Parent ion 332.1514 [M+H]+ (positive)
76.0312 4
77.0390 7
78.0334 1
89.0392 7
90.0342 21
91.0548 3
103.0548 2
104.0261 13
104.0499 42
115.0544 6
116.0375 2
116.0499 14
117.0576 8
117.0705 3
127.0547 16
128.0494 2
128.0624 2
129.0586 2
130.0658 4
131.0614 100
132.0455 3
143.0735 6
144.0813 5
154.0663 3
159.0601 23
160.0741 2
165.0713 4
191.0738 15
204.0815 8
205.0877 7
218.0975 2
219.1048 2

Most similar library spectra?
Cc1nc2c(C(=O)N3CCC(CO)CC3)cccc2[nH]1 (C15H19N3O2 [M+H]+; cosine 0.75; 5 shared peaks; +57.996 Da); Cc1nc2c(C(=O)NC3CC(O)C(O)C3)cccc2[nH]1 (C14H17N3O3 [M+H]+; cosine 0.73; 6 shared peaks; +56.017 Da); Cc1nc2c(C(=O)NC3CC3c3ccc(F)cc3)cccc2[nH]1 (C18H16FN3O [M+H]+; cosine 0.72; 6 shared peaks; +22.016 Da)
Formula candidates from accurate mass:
C19H17N5O (+2.5 ppm), C12H27Cl2N3O3 (+3.6 ppm), C12H22N5O4P (+9.6 ppm); 43 CHNOPSFCl formulas within 10 ppm
Best-fit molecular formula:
C19H17N5O
Q: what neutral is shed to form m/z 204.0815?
C4H8N4O
Top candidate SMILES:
Cc1nnnn1-c1ccc(C(=O)N2CC3(CC3)c3ccccc32)cc1
Compound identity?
1'-[4-(5-methyl-1H-1,2,3,4-tetrazol-1-yl)benzoyl]-1',2'-dihydrospiro[cyclopropane-1,3'-indole]
Instrument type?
Bruker timsTOF Pro 2
Energy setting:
60 eV
